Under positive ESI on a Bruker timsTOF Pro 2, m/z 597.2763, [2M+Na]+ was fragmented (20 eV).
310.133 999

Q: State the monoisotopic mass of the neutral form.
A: 287.1434
Q: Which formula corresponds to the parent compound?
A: C16H18FN3O
